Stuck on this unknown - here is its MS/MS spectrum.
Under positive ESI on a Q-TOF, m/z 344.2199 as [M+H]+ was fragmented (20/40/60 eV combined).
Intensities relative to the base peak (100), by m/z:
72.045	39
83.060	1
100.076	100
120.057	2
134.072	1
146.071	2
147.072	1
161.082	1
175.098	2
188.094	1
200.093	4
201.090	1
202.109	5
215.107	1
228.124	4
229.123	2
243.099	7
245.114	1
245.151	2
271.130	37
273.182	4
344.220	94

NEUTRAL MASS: 343.2121
PRECURSOR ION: C17H26N7O+
FRAGMENTS: 271.130 C13H15N6O+, 243.099 C11H11N6O+, 228.124 C12H14N5+, 202.109 C10H12N5+, 200.093 C10H10N5+, 100.076 C5H10NO+, 72.045 C3H6NO+
NEUTRAL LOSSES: C4H11N (diethylamine) to 271.130
FORMULA: C17H25N7O
RDBE: 9
GROUPS: urea, piperazine, pyrazole
SMILES: CCN(CC)C(=O)N1CCN(c2ccc(-n3ccc(C)n3)nn2)CC1
